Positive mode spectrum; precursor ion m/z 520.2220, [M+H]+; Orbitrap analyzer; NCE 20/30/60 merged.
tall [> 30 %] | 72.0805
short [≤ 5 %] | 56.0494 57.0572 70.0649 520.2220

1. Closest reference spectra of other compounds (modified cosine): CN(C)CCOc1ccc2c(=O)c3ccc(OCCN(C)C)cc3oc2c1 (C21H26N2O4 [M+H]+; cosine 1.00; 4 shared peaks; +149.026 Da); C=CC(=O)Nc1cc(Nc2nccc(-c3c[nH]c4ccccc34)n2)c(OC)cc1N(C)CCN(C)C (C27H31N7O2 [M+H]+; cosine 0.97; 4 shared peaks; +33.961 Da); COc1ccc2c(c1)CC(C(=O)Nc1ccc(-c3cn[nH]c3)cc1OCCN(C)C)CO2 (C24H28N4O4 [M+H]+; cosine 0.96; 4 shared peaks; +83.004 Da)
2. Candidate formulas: C27H30ClN7O2 (-0.4 ppm), C25H34FN5O2S2 (+1.8 ppm), C24H30FN5O7 (+3.5 ppm), C25H26F5N7 (-4.4 ppm), C18H37ClF2N7O2PS (+4.5 ppm); 150 CHNOPSFCl formulas within 5 ppm
3. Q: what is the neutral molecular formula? C27H30ClN7O2
4. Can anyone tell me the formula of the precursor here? C27H31ClN7O2+
5. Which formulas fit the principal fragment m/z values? 72.0805 C4H10N+, 70.0649 C4H8N+
6. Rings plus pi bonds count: 16
7. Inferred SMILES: C=CC(=O)Nc1cc(Nc2ncc(Cl)c(-c3c[nH]c4ccccc34)n2)c(OC)cc1N(C)CCN(C)C
8. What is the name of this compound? Mutant EGFR inhibitor
